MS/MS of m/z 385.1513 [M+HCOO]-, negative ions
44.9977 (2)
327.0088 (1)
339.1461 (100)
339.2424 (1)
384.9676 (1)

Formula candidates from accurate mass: C18H20N4O3 (-1.3 ppm), C12H21N8O2P (+1.7 ppm), C15H29FO3S2 (-3.3 ppm), C12H26Cl2N6O (-4.2 ppm), C11H25FN6OS2 (+4.6 ppm); 26 CHNOPSFCl formulas within 5 ppm
Write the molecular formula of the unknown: C18H20N4O3
Best-matching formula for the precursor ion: C19H21N4O5-
Q: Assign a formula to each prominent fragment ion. 339.1461 C18H19N4O3-
Losses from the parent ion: CH2O2 (formic acid from the adduct) to 339.1461
Double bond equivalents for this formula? 11
Best-matching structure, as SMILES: N1C(=O)CCc2cc(C(=O)Nc3cnn(CC4CCCO4)c3)ccc21
Instrument: Orbitrap ID-X
CE: NCE 15%
